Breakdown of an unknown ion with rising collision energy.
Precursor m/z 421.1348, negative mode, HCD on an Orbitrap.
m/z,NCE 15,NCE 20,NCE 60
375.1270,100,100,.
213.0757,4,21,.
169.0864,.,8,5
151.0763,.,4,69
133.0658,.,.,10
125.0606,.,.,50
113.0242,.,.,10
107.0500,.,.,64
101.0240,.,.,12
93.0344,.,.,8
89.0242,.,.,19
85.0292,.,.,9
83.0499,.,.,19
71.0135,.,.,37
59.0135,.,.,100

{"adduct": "[M+HCOO]-", "formula": "C16H24O10", "smiles": "CC1(O)CCC2C(C(=O)O)=COC(OC3OC(CO)C(O)C(O)C3O)C21", "name": "Mussaenosidic acid"}
